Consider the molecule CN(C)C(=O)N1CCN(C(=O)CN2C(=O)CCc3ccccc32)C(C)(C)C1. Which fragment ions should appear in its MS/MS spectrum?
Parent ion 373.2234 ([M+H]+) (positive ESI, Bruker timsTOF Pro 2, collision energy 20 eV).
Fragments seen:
intense (> 30 %): [160.0762 [C10H10NO+]; 188.0712 [C11H10NO2+]]
moderate (5–30 %): [186.1606 [C9H20N3O+]]
faint (≤ 5 %): [132.0812 [C9H10N+]; 284.1764 [C17H22N3O+]; 373.2258 [C20H29N4O3+]]
